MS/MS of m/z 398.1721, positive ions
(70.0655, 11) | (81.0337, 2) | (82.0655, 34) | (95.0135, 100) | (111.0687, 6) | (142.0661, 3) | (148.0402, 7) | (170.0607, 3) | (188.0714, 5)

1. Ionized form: [M+H]+
2. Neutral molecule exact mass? 397.1638
3. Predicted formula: C21H23N3O5
4. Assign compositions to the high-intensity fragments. 95.0135 C5H3O2+, 82.0655 C5H8N+, 70.0655 C4H8N+
5. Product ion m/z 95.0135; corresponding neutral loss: C16H21N3O3
6. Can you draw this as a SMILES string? O=C(Nc1cccc(OCC(=O)N2CCCC2C(=O)NC2CC2)c1)c1ccco1
7. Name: N-cyclopropyl-1-{2-[3-(furan-2-amido)phenoxy]acetyl}pyrrolidine-2-carboxamide
8. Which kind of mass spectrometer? Bruker timsTOF Pro 2
9. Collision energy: 60 eV
10. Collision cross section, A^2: 187.1
